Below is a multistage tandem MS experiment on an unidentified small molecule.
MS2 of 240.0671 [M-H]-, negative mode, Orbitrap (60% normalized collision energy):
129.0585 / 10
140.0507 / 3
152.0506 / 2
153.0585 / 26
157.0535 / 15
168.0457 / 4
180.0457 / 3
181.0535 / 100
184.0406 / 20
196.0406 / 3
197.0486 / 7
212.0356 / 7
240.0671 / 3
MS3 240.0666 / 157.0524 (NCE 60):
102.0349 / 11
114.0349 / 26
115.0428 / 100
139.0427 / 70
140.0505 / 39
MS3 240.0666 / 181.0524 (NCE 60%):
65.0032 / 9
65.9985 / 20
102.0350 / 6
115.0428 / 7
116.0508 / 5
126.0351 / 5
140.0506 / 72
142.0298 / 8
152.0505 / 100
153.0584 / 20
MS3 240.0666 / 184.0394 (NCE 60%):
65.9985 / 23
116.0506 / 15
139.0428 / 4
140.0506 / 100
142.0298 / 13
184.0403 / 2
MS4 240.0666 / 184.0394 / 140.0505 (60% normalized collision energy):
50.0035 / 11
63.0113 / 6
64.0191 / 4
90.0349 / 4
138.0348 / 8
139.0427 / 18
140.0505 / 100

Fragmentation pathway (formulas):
C14H10NO3-, minus C2H3O2 gives C12H7NO-
C14H10NO3-, minus C3H4O gives C11H6NO2-, minus CO2 gives C10H6N-
1. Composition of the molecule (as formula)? C14H11NO3
2. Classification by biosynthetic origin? Alkaloids; Tryptophan alkaloids; Carbazole alkaloids
3. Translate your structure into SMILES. COC(=O)c1cc(O)c2[nH]c3ccccc3c2c1
4. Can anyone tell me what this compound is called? Clausine E
